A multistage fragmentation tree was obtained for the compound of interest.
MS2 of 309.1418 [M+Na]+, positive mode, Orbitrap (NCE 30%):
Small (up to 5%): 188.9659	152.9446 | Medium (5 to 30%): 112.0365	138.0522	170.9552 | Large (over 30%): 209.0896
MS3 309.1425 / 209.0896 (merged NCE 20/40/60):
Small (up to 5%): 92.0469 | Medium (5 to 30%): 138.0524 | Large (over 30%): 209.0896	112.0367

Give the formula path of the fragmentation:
C13H22N2NaO5+, minus C5H8O2 gives C8H14N2NaO3+
Question: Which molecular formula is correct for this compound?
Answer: C13H22N2O5
Question: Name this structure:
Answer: Boc-ala-pro-oh
Question: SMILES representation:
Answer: CC(NC(=O)OC(C)(C)C)C(=O)N1CCCC1C(=O)O
